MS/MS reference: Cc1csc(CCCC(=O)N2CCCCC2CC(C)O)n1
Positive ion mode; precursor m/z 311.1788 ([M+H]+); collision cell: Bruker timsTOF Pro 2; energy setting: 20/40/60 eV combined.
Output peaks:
73.0108 39
84.0809 141 C5H10N+
112.0218 208 C5H6NS+
126.1280 148 C8H16N+
140.0533 999 C7H10NS+
142.0498 57
144.1386 128 C8H18NO+
168.0483 914 C8H10NOS+
170.0454 57
180.1391 35 C11H18NO+
293.1690 182 C16H25N2OS+
311.1797 582 C16H27N2O2S+
Ion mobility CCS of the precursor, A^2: 174.3
